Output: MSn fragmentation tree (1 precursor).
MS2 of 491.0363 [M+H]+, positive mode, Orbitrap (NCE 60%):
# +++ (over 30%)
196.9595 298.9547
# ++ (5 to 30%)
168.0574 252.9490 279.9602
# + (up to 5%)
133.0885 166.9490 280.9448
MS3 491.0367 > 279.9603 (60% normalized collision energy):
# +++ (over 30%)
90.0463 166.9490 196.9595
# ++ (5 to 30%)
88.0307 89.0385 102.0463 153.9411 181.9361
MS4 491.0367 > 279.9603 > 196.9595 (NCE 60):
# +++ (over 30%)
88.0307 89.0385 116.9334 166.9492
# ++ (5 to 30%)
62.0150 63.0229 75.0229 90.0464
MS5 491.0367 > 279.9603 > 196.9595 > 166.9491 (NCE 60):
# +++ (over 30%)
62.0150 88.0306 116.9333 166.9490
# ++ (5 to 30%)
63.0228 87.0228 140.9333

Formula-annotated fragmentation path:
C22H21BrClN2O4+ -(C11H14ClNO)-> C11H7BrNO3+ -(C3HNO2)-> C8H6BrO+ -(CH2O)-> C7H4Br+
Q: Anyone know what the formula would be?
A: C22H20BrClN2O4
Q: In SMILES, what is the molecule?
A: COc1cc(Br)cc2cc(C(=O)N3CCN(c4ccc(C)c(Cl)c4)CC3)c(=O)oc12
